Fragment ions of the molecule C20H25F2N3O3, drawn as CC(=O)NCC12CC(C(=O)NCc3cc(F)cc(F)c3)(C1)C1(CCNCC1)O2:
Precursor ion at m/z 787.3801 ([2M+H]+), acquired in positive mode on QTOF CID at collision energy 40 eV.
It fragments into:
394.194(1000) C20H26F2N3O3+
